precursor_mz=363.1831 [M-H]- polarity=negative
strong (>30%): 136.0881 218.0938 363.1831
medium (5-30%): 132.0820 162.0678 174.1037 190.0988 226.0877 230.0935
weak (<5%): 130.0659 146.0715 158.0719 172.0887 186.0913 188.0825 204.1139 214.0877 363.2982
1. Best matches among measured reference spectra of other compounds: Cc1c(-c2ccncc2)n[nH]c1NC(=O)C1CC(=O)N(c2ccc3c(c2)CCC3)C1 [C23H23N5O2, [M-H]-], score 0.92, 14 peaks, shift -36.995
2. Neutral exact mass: 364.1899
3. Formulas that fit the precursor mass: C21H24N4O2 (+1.2 ppm), C11H22F2N10O2 (+2.3 ppm), C13H28F4N4OS (-4.4 ppm), C18H34ClO3P (-8.3 ppm); 51 CHNOPSFCl formulas within 10 ppm
4. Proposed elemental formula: C21H24N4O2
5. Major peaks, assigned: 226.0877 C14H12NO2-; 218.0938 C11H12N3O2-; 190.0988 C10H12N3O-; 162.0678 C8H8N3O-; 136.0881 C7H10N3-
6. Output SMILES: N1(c2ccc3c(c2)CCC3)CC(C(=O)Nc2[nH]nc(C3CC3)c2C)CC1=O
7. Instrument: Bruker timsTOF Pro 2
8. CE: stepped 20/40/60 eV
9. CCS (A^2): 204.7
